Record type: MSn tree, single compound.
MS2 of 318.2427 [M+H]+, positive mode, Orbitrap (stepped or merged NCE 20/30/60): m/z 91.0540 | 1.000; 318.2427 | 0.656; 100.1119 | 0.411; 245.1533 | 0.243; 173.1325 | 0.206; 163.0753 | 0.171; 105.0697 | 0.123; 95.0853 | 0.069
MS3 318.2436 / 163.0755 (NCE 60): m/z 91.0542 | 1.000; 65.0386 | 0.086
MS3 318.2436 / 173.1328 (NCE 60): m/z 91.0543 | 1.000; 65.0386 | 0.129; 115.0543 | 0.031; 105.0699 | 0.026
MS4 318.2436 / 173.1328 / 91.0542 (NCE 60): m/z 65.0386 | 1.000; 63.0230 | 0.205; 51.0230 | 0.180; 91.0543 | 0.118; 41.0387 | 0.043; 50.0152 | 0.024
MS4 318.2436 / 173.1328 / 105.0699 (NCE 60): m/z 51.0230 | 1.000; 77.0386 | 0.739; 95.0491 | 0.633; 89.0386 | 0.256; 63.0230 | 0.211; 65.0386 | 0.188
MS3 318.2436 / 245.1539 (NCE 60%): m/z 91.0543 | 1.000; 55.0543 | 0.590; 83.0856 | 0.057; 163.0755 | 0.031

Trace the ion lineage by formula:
C20H32NO2+, minus C10H21N gives C10H11O2+
C20H32NO2+, minus C7H15NO2 gives C13H17+, minus C6H10 gives C7H7+
C20H32NO2+, minus C7H15NO2 gives C13H17+, minus C5H8 gives C8H9+
C20H32NO2+, minus C4H11N gives C16H21O2+
Q: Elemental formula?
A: C20H31NO2
Q: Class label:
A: Benzenoids / Benzene and substituted derivatives
Q: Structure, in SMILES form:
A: c1ccc(C(C(=O)OCCN(CC)CC)C2CCCCC2)cc1
Q: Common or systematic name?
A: drofenine
